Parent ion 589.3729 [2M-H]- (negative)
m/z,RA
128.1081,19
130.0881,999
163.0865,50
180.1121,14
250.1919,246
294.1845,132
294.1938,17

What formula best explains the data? C15H25N3O3
Note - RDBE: 5
Canonical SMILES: Cc1nn(C)c(C)c1CCC(=O)NC(CC(C)C)C(=O)O
MS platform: Bruker timsTOF Pro 2
CE: 60 eV
Collision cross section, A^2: 240.9
